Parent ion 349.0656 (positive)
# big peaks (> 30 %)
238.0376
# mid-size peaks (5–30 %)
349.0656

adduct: [M+H]+
candidate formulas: C16H11ClF2N4O (-1.8 ppm), C11H8F4N6O3 (-3.1 ppm), C10H9N10O3P (-3.9 ppm), C19H12N2O3S (+4.2 ppm); 63 CHNOPSFCl formulas within 5 ppm
formula: C16H11ClF2N4O
smiles: Cc1nc(C(=O)Nc2cc(F)cc(F)c2)nn1-c1cccc(Cl)c1
instrument: Orbitrap ID-X
collision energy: NCE 30%
